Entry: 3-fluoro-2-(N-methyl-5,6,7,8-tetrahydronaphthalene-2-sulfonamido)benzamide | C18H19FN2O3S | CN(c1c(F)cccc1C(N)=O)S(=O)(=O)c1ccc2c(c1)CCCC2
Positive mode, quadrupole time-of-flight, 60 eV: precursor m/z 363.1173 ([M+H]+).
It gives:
91.0546 100 C7H7+
96.0373 4 C6H5F+
102.0344 4 C7H4N+
103.0545 5 C8H7+
115.0549 13
116.0627 29
122.0408 71 C7H5FN+
123.0481 34
128.0628 4
129.0709 18
131.0863 29
150.0355 4 C8H5FNO+
151.0435 5
225.0588 2
226.0653 2
239.0754 3
240.0831 4
252.0828 5
266.0979 7
267.1037 3
CCS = 179.4
